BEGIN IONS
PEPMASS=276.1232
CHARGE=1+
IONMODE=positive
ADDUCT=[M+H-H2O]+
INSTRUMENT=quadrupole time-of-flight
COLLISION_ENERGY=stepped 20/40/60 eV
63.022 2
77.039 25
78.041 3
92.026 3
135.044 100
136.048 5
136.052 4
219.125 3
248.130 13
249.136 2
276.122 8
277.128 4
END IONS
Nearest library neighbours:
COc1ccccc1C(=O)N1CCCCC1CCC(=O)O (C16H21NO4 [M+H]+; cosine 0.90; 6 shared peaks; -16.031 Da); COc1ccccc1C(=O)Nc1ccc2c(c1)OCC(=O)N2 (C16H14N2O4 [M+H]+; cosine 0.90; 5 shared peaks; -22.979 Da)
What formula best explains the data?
C15H19NO5
Double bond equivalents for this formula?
7
Moieties:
carboxylic acid, amide, methoxy, benzene ring
In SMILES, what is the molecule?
COc1ccccc1C(=O)NCC1(C(=O)O)CCOCC1
